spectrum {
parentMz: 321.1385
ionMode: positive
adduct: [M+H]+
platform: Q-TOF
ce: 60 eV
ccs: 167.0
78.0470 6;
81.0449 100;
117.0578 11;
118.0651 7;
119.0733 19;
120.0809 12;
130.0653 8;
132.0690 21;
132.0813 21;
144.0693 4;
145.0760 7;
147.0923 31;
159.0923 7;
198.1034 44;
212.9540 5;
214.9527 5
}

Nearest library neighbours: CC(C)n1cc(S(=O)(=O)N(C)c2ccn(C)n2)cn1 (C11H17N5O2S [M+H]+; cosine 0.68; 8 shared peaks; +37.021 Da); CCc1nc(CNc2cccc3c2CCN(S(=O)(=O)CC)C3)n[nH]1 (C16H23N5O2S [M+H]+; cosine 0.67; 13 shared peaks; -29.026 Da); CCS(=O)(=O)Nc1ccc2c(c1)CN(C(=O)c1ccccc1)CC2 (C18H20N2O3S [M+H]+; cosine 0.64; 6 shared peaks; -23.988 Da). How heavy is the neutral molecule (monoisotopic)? 320.1307. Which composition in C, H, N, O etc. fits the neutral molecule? C15H20N4O2S. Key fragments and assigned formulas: 198.1034 C12H12N3+, 147.0923 C9H11N2+, 81.0449 C4H5N2+. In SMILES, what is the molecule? C1CN(S(=O)(=O)CC)Cc2cccc(NCc3ncc[nH]3)c21.
